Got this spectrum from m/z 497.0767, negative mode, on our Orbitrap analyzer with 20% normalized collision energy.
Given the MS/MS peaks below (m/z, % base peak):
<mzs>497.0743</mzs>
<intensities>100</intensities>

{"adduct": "[M-H]-", "neutral_mass": "498.0839", "formula": "C25H23ClN2O3S2", "precursor_ion": "C25H22ClN2O3S2-"}
